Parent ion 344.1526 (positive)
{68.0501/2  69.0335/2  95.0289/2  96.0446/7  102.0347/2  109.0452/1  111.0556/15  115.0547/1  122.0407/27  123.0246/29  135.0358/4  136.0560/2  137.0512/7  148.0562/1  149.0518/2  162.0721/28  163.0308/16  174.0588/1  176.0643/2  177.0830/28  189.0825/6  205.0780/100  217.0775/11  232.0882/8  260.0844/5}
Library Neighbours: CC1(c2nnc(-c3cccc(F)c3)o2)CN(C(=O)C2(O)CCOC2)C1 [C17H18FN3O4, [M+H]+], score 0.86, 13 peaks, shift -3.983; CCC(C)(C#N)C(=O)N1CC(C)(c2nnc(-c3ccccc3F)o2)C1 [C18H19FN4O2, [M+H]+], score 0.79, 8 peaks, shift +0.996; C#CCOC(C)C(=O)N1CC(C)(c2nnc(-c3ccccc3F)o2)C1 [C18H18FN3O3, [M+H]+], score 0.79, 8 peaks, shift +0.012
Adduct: [M+H]+
Neutral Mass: 343.1445
Formula: C17H18FN5O2
Fragments: 232.0882 C12H11FN3O+, 217.0775 C12H10FN2O+, 205.0780 C11H10FN2O+, 177.0830 C10H10FN2+, 163.0308 C8H4FN2O+, 137.0512 C7H6FN2+, 111.0556 C5H7N2O+, 96.0446 C5H6NO+
Groups: nitrile, urea, benzene ring, aryl fluoride
Smiles: CC1(c2nnc(-c3ccccc3F)o2)CN(C(=O)NCCCC#N)C1
Instrument: Bruker timsTOF Pro 2
Collision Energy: 40 eV
Ccs: 178.1
